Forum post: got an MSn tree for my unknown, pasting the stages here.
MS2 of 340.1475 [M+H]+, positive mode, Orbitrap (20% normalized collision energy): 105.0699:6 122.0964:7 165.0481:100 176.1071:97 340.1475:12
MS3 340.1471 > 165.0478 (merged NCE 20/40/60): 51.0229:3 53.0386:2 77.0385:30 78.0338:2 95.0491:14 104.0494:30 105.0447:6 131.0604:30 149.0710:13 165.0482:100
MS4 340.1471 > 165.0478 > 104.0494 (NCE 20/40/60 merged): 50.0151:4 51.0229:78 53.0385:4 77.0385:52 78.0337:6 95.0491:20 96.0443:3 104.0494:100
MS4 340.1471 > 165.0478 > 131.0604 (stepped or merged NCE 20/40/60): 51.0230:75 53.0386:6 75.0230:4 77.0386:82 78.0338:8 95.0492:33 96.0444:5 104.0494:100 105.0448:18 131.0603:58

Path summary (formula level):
C19H22N3OS+ -(C11H13NO)-> C8H9N2S+ -(CH3NS)-> C7H6N+
C19H22N3OS+ -(C11H13NO)-> C8H9N2S+ -(H2S)-> C8H7N2+
- Which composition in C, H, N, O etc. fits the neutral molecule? C19H21N3OS
- Enter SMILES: Cc1cc(C)c(C#N)c(SCCC(=O)NCCc2ccccc2)n1
